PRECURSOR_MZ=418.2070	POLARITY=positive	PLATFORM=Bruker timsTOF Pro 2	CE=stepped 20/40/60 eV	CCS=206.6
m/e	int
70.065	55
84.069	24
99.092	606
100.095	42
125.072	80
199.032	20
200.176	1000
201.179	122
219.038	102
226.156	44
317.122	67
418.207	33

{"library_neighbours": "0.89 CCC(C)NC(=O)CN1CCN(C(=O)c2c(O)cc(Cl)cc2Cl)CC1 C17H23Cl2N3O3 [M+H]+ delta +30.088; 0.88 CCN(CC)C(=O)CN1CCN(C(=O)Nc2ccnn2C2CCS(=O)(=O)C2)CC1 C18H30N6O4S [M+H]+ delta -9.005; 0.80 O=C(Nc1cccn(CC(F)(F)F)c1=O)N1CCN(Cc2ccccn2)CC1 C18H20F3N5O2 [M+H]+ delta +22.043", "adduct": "[M+H]+", "neutral_mass": "417.1988", "formula": "C18H26F3N5O3", "fragments": "317.122 C13H16F3N4O2+; 219.038 C8H6F3N2O2+; 200.176 C10H22N3O+; 99.092 C5H11N2+; 70.065 C4H8N+", "rdbe": "7", "groups": "amide; tertiary amine; urea; pyridine; piperazine; trifluoromethyl", "smiles": "CCC(C)NC(=O)CN1CCN(C(=O)Nc2ccc(OCC(F)(F)F)nc2)CC1", "name": "4-{[(butan-2-yl)carbamoyl]methyl}-N-[6-(2,2,2-trifluoroethoxy)pyridin-3-yl]piperazine-1-carboxamide"}
